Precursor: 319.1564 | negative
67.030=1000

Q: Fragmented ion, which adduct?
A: [M-H]-
Q: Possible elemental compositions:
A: C19H20N4O (-0.1 ppm), C9H18F2N10O (+1.1 ppm), C16H21FN4O2 (-3.7 ppm); 15 CHNOPSFCl formulas within 5 ppm
Q: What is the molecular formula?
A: C19H20N4O
Q: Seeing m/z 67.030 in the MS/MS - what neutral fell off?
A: C16H16N2O
Q: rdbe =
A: 12
Q: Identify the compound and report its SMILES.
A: CN(C)c1ccc(C(=O)Nc2ccc(Cn3ccnc3)cc2)cc1
Q: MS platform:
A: Orbitrap ID-X
Q: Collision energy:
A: NCE 60%
